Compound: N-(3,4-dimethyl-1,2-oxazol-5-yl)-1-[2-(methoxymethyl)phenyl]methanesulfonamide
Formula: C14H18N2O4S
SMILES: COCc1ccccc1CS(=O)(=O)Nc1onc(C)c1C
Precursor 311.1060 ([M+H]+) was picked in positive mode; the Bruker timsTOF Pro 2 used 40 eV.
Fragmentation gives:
{"data": {"91.055": [73, "C7H7+"], "103.056": [6, "C8H7+"], "105.070": [86, "C8H9+"], "115.053": [6, "C9H7+"], "116.060": 9, "118.066": 16, "120.084": 12, "127.055": 10, "129.067": 10, "130.066": 18, "130.075": 8, "131.087": 100, "141.080": 6, "144.080": 10, "146.063": 7, "146.097": 11, "155.069": 5, "158.062": [7, "C7H12NOS+"], "170.099": 11}}
